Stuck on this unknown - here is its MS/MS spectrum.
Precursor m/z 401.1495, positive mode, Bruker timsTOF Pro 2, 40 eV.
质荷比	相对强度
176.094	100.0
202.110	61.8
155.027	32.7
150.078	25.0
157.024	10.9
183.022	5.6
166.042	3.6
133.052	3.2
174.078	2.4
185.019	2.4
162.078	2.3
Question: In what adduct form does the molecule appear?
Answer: [M+H]+
Question: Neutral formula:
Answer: C19H21ClN6O2
Question: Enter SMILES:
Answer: COC(=O)C(c1ccccc1Cl)N1CCN(c2ncnc3c2cnn3C)CC1
